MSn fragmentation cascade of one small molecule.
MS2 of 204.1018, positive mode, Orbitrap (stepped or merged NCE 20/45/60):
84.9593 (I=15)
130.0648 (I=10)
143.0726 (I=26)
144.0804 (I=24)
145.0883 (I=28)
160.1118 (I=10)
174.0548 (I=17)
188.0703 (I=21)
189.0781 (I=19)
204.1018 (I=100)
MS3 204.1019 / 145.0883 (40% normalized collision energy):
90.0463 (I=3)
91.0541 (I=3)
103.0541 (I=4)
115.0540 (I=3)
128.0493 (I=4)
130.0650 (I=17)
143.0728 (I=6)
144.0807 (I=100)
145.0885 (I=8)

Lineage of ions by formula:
C12H14NO2+, minus C2H3O2 gives C10H11N+
Adduct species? [M+H]+
Formula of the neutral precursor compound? C12H13NO2
In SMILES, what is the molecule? CCc1cccc2c(CC(=O)O)c[nH]c12
